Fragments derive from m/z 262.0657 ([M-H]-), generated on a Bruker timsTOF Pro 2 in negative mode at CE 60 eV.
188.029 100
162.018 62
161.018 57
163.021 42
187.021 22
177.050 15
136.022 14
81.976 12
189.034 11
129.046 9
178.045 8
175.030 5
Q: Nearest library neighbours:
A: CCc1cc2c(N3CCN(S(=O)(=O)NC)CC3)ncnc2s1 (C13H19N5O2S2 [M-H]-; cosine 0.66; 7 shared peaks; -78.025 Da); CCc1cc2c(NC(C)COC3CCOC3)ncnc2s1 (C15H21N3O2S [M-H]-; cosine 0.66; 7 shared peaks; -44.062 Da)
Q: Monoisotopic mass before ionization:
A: 263.0728
Q: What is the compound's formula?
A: C12H13N3O2S
Q: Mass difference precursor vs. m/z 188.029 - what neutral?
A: C3H6O2
Q: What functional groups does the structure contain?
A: lactone; thiophene; pyrimidine
Q: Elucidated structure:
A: CCc1cc2c(NC3CCOC3=O)ncnc2s1
